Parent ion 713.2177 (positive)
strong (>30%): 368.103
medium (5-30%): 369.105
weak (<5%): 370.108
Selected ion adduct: [2M+Na]+. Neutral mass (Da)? 345.1132. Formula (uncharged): C19H20ClNO3. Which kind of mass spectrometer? Bruker timsTOF Pro 2. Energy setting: 20 eV. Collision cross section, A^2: 272.4.
